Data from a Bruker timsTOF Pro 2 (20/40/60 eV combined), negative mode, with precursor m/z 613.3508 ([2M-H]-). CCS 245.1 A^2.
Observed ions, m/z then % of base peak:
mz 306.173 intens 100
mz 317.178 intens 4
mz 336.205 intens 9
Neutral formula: C18H21N5
Which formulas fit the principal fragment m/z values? 306.173 C18H20N5-
